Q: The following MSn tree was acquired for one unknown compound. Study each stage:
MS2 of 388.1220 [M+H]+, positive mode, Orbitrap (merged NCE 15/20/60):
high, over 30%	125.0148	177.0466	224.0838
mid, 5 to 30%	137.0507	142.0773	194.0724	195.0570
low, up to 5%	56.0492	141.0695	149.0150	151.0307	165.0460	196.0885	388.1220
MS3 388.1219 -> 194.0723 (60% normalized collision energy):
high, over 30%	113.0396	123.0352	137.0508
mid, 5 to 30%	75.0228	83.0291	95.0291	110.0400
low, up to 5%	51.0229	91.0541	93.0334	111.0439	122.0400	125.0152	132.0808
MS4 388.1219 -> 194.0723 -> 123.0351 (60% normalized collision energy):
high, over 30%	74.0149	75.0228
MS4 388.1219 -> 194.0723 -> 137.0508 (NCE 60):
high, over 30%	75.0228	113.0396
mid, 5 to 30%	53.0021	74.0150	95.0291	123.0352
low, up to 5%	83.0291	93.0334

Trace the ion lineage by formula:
C20H20ClFN3O2+ -(C11H11ClO)-> C9H9FN3O+ -(C2H3NO)-> C7H6FN2+
{"formula": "C20H19ClFN3O2", "smiles": "Fc1ccc(-c2noc(CNC3(Cc4ccc(Cl)cc4)CCOC3)n2)cc1"}
